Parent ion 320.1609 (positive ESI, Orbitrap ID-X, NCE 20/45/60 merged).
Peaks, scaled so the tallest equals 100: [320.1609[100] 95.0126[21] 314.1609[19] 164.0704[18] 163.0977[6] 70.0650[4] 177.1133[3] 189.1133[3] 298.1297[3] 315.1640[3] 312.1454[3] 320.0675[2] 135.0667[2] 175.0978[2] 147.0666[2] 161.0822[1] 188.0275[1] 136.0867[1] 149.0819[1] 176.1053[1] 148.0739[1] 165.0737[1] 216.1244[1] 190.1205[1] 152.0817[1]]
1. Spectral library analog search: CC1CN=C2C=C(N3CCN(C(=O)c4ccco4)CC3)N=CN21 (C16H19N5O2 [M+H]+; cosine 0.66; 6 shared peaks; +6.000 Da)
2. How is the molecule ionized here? [M+NH4]+
3. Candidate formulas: C11H21F3N2O2S (-1.7 ppm), C10H24Cl2N4O2 (-1.8 ppm), C9H15F5N6 (-2.5 ppm), C17H14N6 (-3.0 ppm), C15H23ClO4 (-4.7 ppm); 21 CHNOPSFCl formulas within 5 ppm
4. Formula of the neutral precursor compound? C17H14N6
5. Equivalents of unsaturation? 14
6. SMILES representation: c1ccc2c(c1)ncn2C1CN(c2ncnc3cnccc23)C1
